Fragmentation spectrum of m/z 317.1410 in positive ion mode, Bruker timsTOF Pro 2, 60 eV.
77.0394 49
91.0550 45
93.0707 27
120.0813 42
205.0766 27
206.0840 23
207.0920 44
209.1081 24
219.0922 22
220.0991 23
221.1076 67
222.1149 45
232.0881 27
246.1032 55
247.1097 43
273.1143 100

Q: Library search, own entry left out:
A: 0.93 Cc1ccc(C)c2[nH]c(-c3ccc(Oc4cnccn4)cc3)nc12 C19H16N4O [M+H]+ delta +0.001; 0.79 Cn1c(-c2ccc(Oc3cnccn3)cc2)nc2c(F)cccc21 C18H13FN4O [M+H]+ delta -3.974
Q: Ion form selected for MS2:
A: [M+H]+
Q: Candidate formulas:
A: C15H24O5S (-2.3 ppm), C11H18ClFN8 (+3.2 ppm), C19H16N4O (+4.2 ppm), C14H22FN2O3P (-4.7 ppm); 45 CHNOPSFCl formulas within 10 ppm
Q: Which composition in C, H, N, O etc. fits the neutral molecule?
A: C19H16N4O
Q: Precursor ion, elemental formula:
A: C19H17N4O+
Q: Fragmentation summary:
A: 273.1143 C17H13N4+, 222.1149 C15H14N2+, 221.1076 C15H13N2+, 209.1081 C14H13N2+, 207.0920 C14H11N2+, 206.0840 C14H10N2+, 205.0766 C14H9N2+, 77.0394 C6H5+
Q: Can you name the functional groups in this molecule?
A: benzene ring; imidazole
Q: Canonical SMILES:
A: Cc1cc2nc(-c3ccc(Oc4cnccn4)cc3)[nH]c2cc1C
